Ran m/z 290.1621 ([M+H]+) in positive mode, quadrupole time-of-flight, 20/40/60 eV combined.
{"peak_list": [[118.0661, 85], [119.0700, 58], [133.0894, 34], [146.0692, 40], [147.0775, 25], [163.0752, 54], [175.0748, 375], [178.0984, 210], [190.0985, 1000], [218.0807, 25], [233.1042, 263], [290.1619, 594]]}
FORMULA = C14H19N5O2
SMILES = Cc1nc2c(c(C)c1CNC(=O)NC1CC1)c(=O)[nH]n2C
